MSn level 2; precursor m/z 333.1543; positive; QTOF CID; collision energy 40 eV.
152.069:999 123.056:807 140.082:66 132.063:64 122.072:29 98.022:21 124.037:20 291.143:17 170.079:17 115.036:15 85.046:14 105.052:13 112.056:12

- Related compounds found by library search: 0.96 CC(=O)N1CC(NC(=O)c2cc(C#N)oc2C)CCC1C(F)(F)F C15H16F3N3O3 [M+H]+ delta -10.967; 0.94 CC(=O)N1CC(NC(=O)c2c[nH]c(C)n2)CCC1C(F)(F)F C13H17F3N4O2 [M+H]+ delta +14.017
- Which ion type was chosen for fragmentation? [M+H]+
- What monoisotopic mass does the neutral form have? 332.1460
- Identify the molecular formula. C14H19F3N4O2
- SMILES: CCc1cc(C(=O)NC2CCC(C(F)(F)F)N(C(C)=O)C2)[nH]n1
- Which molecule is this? N-[1-acetyl-6-(trifluoromethyl)piperidin-3-yl]-3-ethyl-1H-pyrazole-5-carboxamide
